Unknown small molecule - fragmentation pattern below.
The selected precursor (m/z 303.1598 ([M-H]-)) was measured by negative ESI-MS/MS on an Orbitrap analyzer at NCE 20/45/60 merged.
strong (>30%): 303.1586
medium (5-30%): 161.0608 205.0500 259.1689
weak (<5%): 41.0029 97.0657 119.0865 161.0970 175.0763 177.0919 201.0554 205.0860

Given [M-H]-, one obtains M = 303.1598 + 1.0073 = 304.1671 Da.
5 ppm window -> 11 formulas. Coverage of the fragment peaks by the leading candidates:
C8H22F2N6O4 +0.1 ppm, 91%
C18H24O4 -1.3 ppm, 100%
C13H25ClN4O2 +1.6 ppm, 48%
C12H25N4O3P +2.1 ppm, 53%
C9H23F3N6S +4.5 ppm, 58%
Formula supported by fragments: C18H24O4, -1.3 ppm, RDBE 7.
Taking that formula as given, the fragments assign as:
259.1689 C17H23O2-, loss of carbon dioxide (CO2)
205.0500 C11H9O4-, loss of C7H14
201.0554 C12H9O3-, loss of C6H14O
175.0763 C11H11O2-, loss of C7H12O2
161.0608 C10H9O2-, loss of C8H14O2
Proposed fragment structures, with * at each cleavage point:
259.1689 *c1c(CC(*)CCC=CC)cc(O)c(CCCC)c1O
161.0608 *c1cc(O)c(CCCC)c(O)c1*
Our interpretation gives (R)-7-butyl-6,8-dihydroxy-3-[(3E)-pent-3-en-1-yl]-3,4-dihydroisochromen-1-one (C18H24O4): CC=CCCC1Cc2cc(O)c(CCCC)c(O)c2C(=O)O1
Isolated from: Crassocephalum crepidioides
